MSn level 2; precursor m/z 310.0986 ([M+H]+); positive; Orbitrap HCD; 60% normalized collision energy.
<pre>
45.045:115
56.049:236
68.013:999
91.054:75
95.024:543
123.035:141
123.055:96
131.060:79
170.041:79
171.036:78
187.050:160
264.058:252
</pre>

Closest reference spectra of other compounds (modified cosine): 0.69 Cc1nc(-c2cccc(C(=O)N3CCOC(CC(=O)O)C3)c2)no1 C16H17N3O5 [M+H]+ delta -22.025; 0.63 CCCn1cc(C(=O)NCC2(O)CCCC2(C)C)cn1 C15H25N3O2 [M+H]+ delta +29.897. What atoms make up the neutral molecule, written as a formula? C14H13F2N3O3. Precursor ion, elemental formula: C14H14F2N3O3+. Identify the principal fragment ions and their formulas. 264.058 C12H8F2N3O2+, 123.055 C6H7N2O+, 95.024 C4H3N2O+. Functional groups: amide; benzene ring; pyrimidine. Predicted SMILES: c1(OC(F)F)cccc(NC(=O)c2cc(OCC)ncn2)c1.
